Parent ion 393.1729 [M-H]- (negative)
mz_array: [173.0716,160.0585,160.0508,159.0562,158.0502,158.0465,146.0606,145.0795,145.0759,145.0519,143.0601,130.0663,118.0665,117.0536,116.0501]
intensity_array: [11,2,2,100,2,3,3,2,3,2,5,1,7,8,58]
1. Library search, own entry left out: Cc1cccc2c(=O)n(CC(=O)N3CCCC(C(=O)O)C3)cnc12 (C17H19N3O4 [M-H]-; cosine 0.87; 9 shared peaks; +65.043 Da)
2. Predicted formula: C22H23FN4O2
3. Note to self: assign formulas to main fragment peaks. 173.0716 C10H9N2O-; 159.0562 C9H7N2O-; 116.0501 C8H6N-
4. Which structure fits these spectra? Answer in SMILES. C(C(=O)NCC1CCN(c2ccc(F)cc2)C1)n1cnc2c(C)cccc2c1=O
5. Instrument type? Bruker timsTOF Pro 2
6. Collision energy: 60 eV
7. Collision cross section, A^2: 195.4
